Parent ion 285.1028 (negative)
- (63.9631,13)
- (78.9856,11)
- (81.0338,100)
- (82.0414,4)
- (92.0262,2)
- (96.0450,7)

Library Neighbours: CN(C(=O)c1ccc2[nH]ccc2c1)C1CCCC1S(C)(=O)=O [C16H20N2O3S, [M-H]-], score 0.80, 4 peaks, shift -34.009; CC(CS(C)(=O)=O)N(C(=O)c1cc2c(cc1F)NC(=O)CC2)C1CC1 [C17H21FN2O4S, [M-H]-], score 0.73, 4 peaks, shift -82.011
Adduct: [M-H]-
Candidate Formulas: C11H18N4O3S (+0.4 ppm), C10H23ClN2O3S (-6.0 ppm), C10H21Cl2FN4 (-9.3 ppm); 35 CHNOPSFCl formulas within 10 ppm
Formula: C11H18N4O3S
Groups: sulfone; urea; pyrazole
Smiles: O=S1(=O)CCC(NC(=O)Nc2ccn(C(C)C)n2)C1
Instrument: Bruker timsTOF Pro 2
Collision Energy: 60 eV
Ccs: 173.2
